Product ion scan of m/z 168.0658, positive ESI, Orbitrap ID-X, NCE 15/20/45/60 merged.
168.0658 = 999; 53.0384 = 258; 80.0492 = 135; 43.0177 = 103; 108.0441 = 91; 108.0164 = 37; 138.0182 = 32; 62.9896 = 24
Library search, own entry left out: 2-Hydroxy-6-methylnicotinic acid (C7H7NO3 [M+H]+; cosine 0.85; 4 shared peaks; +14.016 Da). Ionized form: [M+H]+. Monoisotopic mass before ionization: 167.0582. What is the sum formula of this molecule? C8H9NO3. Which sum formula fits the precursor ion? C8H10NO3+. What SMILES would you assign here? Cc1oc(C2CC2)nc1C(=O)O.
